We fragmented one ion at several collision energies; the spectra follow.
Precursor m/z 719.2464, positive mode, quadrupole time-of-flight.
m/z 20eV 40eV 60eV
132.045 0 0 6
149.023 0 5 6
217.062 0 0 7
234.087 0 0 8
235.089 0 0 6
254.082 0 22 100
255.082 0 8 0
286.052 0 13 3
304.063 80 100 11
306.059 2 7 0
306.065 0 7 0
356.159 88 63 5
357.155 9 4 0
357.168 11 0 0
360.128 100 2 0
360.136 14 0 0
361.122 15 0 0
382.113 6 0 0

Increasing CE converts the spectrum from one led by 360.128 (C19H22NO4S+) to one led by 254.082 (C15H12NO3+).
Adduct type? [2M+H]+
Assigned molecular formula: C19H21NO4S
Structure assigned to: 4-({3-[(2-methylpropane-2-sulfinyl)methyl]phenyl}carbamoyl)benzoic acid
Connectivity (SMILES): CC(C)(C)S(=O)Cc1cccc(NC(=O)c2ccc(C(=O)O)cc2)c1
